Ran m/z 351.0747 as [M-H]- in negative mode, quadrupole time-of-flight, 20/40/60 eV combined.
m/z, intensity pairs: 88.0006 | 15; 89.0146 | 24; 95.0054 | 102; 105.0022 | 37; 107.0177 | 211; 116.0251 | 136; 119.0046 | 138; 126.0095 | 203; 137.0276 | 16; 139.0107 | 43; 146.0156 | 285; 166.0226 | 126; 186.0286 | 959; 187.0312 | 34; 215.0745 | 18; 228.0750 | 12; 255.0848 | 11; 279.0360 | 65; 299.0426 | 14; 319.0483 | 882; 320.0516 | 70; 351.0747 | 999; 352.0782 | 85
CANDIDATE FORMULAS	C12H15F3N4O3S (+0.8 ppm), C15H20ClF2O3P (+3.7 ppm), C17H12F4N2O2 (-4.3 ppm), C10H23ClFN2O4PS (+8.8 ppm); 124 CHNOPSFCl formulas within 10 ppm
FORMULA	C12H15F3N4O3S
SMILES	COC(C)CS(=O)(=O)NCc1nnc2ccc(C(F)(F)F)cn12
